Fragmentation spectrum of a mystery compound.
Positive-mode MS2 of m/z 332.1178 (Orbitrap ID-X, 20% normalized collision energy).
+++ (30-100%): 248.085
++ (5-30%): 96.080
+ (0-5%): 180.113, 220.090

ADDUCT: [M+H]+
FORMULA: C15H17N5O2S
SMILES: Cc1noc(C2CCCCN2Cc2nc(-c3cccs3)no2)n1
NAME: 2-(3-METHYL-1,2,4-OXADIAZOL-5-YL)-1-{[3-(THIOPHEN-2-YL)-1,2,4-OXADIAZOL-5-YL]METHYL}PIPERIDINE
